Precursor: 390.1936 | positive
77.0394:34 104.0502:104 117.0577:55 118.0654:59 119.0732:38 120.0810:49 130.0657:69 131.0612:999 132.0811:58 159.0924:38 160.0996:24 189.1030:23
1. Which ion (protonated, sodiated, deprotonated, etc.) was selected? [M+H]+
2. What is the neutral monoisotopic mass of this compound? 389.1852
3. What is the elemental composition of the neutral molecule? C22H23N5O2
4. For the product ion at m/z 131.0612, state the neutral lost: C14H17N3O2
5. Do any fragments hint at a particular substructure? 77.0394 = phenyl
6. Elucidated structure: c1cnccc1C1(c2noc(C(=O)N3CCN(c4ccccc4)CC3)n2)CCC1
7. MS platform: Bruker timsTOF Pro 2
8. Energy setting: 60 eV
9. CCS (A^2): 210.3
